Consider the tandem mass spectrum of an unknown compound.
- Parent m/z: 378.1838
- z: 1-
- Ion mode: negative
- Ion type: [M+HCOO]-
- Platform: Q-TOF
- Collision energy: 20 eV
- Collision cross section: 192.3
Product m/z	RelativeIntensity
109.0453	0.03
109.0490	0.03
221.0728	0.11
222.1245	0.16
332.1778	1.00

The [M+HCOO]- assignment implies a neutral mass of 378.1838 - 44.9982 = 333.1856 Da.
Mass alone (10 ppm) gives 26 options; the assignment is C18H24FN3O2, error +1.0 ppm, RDBE 8.
Taking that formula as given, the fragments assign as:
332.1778 C18H23FN3O2-, loss of formic acid from the adduct (CH2O2)
222.1245 C11H16N3O2-, loss of C8H9FO2
221.0728 C11H10FN2O2-, loss of C8H15NO2
109.0453 C7H6F-, loss of C12H19N3O4
Cleavage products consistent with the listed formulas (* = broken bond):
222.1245 *C(=O)NCCNC(=O)N1CC2C(C1)C2(C)C
221.0728 *C(=O)NCCNC(=O)Cc1cccc(F)c1
109.0453 *Cc1cccc(F)c1
Thus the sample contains N-[2-({6,6-dimethyl-3-azabicyclo[3.1.0]hexane-3-carbonyl}amino)ethyl]-2-(3-fluorophenyl)acetamide (C18H24FN3O2), drawn as CC1(C)C2CN(C(=O)NCCNC(=O)Cc3cccc(F)c3)CC21.
